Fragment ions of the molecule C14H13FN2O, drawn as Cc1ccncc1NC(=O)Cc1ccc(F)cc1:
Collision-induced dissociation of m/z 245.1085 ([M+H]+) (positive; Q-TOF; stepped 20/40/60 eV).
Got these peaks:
m/z | RelativeIntensity
82.066 | 7
92.050 | 7
108.069 | 6
109.045 | 16
109.077 | 55
110.059 | 6
135.056 | 6
245.109 | 100
CCS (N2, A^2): 156.7
